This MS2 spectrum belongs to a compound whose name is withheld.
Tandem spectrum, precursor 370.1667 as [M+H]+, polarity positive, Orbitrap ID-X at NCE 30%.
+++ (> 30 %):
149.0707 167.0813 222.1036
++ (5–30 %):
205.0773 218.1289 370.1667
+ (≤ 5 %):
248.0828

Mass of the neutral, [M+H]+ basis: 370.1667 - 1.0073 = 369.1594 Da
Of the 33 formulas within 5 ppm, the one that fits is C19H20FN5O2 (-1.8 ppm, RDBE 12).
Sub-formulas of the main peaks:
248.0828 C12H11FN3O2+, loss of C7H10N2
222.1036 C11H13FN3O+, loss of C8H8N2O
218.1289 C12H16N3O+, loss of C7H5FN2O
205.0773 C11H10FN2O+, loss of C8H11N3O
149.0707 C8H9N2O+, loss of C11H12FN3O
Annotated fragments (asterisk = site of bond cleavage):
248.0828 *C(=O)N1CCC(Nc2nc3c(F)cccc3o2)C1
222.1036 *N1CCC(Nc2nc3c(F)cccc3o2)C1
218.1289 *C1CCN(C(=O)c2n[nH]c3c2CCCC3)C1
205.0773 *CCC(C*)Nc1nc2c(F)cccc2o1
The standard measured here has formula C19H20FN5O2 and structure O=C(c1n[nH]c2c1CCCC2)N1CCC(Nc2nc3c(F)cccc3o2)C1.
